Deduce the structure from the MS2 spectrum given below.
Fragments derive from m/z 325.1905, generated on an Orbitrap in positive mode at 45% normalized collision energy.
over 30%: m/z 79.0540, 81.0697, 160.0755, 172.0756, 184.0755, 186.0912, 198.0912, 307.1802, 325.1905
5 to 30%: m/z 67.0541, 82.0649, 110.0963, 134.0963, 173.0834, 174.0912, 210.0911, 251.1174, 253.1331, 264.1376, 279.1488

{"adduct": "[M+H]+", "formula": "C20H24N2O2", "class": "Alkaloids and derivatives / Cinchona alkaloids", "smiles": "C=CC1CN2CCC1CC2C(O)c1ccnc2ccc(OC)cc12"}
